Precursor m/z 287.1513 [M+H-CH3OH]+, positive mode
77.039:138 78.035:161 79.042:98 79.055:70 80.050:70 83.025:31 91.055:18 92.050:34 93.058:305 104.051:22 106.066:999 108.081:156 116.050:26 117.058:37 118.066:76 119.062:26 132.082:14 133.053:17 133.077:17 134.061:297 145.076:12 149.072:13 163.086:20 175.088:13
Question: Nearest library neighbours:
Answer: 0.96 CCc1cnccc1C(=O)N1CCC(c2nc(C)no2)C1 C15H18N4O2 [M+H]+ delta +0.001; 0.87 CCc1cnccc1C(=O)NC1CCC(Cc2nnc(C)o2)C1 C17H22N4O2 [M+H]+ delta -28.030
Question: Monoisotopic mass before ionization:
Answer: 318.1692
Question: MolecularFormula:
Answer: C16H22N4O3
Question: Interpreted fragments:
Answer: 134.061 C8H8NO+, 118.066 C8H8N+, 108.081 C7H10N+, 106.066 C7H8N+, 93.058 C6H7N+, 80.050 C5H6N+, 79.055 C6H7+, 77.039 C6H5+
Question: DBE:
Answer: 8
Question: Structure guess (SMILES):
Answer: COC(=O)c1oc(C(C)N2CCC(c3nnc[nH]3)CC2)cc1C
Question: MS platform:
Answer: Bruker timsTOF Pro 2
Question: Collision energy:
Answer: 60 eV
Question: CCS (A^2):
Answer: 170.6
